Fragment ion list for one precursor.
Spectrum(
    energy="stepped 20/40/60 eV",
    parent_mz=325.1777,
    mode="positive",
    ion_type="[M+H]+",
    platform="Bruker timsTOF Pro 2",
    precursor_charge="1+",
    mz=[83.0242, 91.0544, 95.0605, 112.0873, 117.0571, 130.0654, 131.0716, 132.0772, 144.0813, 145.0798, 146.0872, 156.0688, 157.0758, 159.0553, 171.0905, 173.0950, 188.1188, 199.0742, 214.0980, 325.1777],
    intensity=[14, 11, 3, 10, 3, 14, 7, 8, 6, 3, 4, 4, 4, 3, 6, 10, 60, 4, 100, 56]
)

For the [M+H]+ case the neutral comes to 325.1777 - 1.0073 = 324.1704 Da.
Candidates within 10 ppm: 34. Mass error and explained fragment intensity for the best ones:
C9H22ClFN10 +0.9 ppm, 85%
C19H23F3O +1.0 ppm, 71%
C17H20N6O +1.7 ppm, 95%
C21H24O3 -6.5 ppm, 77%
C10H25N6O4P +9.0 ppm, 84%
best_formula=C17H20N6O ppm_error=+1.7 rdbe=11
How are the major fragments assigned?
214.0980 C12H12N3O+, loss of C5H9N3
199.0742 C9H7N6+, loss of C8H14O
188.1188 C11H14N3+, loss of C6H7N3O
171.0905 C11H11N2+, loss of C6H10N4O
156.0688 C10H8N2+, loss of C7H13N4O
112.0873 C5H10N3+, loss of C12H11N3O
91.0544 C7H7+, loss of C10H14N6O
Our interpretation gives 3-(3,5-dimethyl-1H-pyrazol-4-yl)-1-[1-methyl-3-(2-methylphenyl)-1H-pyrazol-5-yl]urea (C17H20N6O): Cc1ccccc1-c1cc(NC(=O)Nc2c(C)n[nH]c2C)n(C)n1
